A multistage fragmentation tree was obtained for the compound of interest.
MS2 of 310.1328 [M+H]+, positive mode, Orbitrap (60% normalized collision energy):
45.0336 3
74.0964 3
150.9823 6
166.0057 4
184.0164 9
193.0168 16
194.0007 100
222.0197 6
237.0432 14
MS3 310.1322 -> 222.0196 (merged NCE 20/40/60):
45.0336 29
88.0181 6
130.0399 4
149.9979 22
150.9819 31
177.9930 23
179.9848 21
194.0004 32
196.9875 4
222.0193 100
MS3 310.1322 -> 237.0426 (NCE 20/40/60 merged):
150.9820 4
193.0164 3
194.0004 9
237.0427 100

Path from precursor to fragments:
C15H21ClN3O2+ -(C5H14N)-> C10H7ClN2O2+
C15H21ClN3O2+ -(C4H11N)-> C11H10ClN2O2+
Chemical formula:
C15H20ClN3O2
Structure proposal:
CCN(CC)CCNC(=O)c1cc(C#N)c(Cl)cc1OC
